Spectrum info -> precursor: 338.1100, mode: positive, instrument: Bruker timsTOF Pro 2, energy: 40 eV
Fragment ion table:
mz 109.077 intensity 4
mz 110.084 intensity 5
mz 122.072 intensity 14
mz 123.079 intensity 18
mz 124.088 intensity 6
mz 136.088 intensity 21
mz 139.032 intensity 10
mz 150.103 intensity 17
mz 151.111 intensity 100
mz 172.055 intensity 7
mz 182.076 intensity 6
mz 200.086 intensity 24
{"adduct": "[M+H]+", "formula": "C16H20ClN3OS", "smiles": "CC(c1ccc(Cl)cc1)S(=O)Cc1nnc(C2CCC2)n1C"}
